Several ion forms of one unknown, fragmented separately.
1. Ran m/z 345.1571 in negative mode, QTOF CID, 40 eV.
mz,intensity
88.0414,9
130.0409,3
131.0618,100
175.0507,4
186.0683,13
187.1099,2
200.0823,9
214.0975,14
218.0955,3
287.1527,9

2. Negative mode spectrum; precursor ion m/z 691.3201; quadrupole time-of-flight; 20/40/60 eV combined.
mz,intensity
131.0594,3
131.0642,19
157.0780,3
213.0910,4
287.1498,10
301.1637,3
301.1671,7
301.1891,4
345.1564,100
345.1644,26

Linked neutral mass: 346.1644 from 345.1571 as [M-H]-; 346.1637 from 691.3201 as [2M-H]-
Elemental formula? C17H22N4O4. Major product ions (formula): from the [M-H]- precursor, 287.1527 C15H19N4O2-, 214.0975 C12H12N3O-, 186.0683 C10H8N3O-, 131.0618 C8H7N2-, 88.0414 C3H6NO2-. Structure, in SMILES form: Cc1ccc2[nH]nc(C(=O)N3CCOC(CN(C)CC(=O)O)C3)c2c1.
